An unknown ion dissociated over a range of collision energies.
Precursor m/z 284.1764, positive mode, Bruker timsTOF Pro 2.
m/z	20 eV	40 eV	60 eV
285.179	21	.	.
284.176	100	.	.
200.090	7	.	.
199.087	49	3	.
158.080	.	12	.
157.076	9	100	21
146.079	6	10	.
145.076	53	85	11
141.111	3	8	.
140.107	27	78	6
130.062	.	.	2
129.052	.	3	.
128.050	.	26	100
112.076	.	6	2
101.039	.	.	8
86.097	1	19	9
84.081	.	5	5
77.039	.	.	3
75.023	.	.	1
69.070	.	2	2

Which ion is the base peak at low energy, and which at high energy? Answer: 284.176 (C17H22N3O+) and 128.050 (C9H6N+), respectively.
- Give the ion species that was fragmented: [M+H]+
- Determine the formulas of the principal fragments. 199.087 C12H11N2O+; 157.076 C10H9N2+; 145.076 C9H9N2+; 140.107 C8H14NO+; 128.050 C9H6N+; 86.097 C5H12N+
- Which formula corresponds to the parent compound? C17H21N3O
- Propose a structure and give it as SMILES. O=C(CCNc1ccc2ccccc2n1)N1CCCCC1
- Annotated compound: 1-(piperidin-1-yl)-3-[(quinolin-2-yl)amino]propan-1-one
